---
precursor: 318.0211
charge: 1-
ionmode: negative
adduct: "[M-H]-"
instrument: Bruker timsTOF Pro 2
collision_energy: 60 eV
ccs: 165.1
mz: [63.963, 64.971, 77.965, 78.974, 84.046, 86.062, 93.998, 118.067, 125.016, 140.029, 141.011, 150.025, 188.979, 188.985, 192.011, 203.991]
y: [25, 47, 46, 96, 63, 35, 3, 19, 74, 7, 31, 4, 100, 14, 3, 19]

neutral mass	319.0281
formula	C12H14ClNO5S
smiles	c1c(C(=O)O)cc(Cl)c(C)c1S(=O)(=O)N1CCC1CO
